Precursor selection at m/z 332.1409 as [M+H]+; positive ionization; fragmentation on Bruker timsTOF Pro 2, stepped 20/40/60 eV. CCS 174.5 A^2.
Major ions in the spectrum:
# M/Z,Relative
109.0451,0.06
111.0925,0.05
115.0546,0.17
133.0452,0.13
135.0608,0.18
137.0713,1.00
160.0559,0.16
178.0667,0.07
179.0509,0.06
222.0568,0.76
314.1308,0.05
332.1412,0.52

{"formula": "C17H18FN3O3", "smiles": "Cc1nn(C)c(C)c1C(=O)N1CCc2c(F)ccc(C(=O)O)c2C1"}
